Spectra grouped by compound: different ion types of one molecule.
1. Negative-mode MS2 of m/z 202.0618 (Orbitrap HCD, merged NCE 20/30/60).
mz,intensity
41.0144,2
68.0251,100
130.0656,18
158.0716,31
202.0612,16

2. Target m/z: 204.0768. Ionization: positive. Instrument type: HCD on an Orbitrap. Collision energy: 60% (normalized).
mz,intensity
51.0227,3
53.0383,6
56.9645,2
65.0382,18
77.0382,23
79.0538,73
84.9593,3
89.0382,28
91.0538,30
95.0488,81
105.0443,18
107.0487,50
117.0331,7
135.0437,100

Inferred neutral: 203.0691 from 202.0618 as [M-H]-, 203.0695 from 204.0768 as [M+H]+
formula: C10H9N3O2
fragments: from the [M-H]- precursor, 158.0716 C9H8N3-, 68.0251 C2H2N3-
smiles: O=C(O)c1cccc(Cn2ccnn2)c1
